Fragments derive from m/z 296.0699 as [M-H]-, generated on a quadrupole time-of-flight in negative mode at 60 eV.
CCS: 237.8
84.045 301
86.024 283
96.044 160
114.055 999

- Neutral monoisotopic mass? 297.0768
- Provide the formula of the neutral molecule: C14H16ClNO4
- Elemental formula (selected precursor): C14H15ClNO4-
- Major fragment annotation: 114.055 C5H8NO2-; 86.024 C3H4NO2-; 84.045 C4H6NO-
- Translate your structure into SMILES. O=C(COCc1ccccc1Cl)NC1(C(=O)O)CCC1
